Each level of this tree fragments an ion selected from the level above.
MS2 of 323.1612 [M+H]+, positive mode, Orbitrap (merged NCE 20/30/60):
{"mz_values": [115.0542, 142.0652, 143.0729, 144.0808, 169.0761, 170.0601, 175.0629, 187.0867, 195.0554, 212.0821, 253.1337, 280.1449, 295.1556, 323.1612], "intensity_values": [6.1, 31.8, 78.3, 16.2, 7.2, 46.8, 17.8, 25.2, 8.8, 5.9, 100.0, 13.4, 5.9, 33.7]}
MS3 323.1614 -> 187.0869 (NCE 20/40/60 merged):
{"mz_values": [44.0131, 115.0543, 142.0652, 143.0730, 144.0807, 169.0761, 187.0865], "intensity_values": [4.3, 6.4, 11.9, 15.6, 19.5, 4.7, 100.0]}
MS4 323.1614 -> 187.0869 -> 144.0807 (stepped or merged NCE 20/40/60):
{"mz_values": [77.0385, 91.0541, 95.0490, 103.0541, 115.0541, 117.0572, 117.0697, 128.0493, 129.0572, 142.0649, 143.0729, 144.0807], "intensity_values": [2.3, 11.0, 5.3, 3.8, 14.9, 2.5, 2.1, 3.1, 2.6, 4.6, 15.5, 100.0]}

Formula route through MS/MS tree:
C17H19N6O+ -(C6H8N4)-> C11H11N2O+ -(CHNO)-> C10H10N+
FORMULA: C17H18N6O
SMILES: Cc1ccnc2ccc(C(=O)NC3(c4nn[nH]n4)CCCC3)cc12
